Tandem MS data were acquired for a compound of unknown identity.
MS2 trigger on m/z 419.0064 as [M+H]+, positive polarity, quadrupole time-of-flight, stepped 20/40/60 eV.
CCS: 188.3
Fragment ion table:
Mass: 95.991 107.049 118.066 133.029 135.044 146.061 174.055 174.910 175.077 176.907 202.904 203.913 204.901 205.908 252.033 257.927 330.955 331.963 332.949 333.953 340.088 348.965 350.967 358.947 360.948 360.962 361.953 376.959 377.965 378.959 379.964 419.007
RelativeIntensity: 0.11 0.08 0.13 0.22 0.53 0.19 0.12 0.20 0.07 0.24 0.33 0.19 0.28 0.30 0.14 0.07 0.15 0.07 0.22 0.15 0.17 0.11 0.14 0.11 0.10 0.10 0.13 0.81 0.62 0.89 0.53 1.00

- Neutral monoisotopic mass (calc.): 417.9987
- Identify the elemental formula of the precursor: C18H16BrN2O3S+
- Losses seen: Br (a bromine radical) to 340.088
- Neutral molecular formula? C18H15BrN2O3S
- How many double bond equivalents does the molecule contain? 12
- Compound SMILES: C=CCOc1ccc(C=Cc2nc3sc(Br)cc3c(=O)[nH]2)cc1OC
